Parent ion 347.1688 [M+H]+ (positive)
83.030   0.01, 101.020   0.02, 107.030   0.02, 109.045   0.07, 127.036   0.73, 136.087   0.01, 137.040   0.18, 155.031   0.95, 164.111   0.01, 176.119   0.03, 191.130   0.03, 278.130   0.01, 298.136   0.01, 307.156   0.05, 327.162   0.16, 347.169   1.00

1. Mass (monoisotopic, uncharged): 346.1605
2. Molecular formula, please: C18H20F2N4O
3. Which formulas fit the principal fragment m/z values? 155.031 C8H5F2O+; 137.040 C8H6FO+; 127.036 C7H5F2+
4. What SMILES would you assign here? c1ccc(C(F)F)cc1C(=O)N1CCCC(c2n[nH]c(C3CC3)n2)C1
5. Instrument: Bruker timsTOF Pro 2
6. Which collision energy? 20/40/60 eV combined
